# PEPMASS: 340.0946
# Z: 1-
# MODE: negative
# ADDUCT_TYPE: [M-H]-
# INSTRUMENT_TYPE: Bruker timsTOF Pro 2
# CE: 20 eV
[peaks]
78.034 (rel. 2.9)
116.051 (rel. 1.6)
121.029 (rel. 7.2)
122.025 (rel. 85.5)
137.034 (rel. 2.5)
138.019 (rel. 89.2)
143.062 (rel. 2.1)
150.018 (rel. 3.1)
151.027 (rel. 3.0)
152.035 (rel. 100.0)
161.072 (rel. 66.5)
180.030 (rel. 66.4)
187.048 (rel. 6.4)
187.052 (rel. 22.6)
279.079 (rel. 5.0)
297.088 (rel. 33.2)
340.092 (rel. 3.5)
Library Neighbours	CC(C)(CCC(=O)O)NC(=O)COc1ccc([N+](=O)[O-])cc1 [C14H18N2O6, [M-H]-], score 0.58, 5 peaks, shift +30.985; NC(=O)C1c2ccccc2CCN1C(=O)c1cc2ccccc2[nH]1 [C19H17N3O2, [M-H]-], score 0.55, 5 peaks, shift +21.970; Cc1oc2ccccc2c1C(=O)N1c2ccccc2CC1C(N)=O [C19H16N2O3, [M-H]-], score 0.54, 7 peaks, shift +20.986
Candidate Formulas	C10H12F5N7O (-1.4 ppm), C17H15N3O5 (+2.1 ppm), C12H21F2N3O2S2 (-7.2 ppm); 79 CHNOPSFCl formulas within 10 ppm
Formula	C17H15N3O5
Precursor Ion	C17H14N3O5-
Smiles	NC(=O)C1Cc2ccccc2N1C(=O)COc1ccc([N+](=O)[O-])cc1
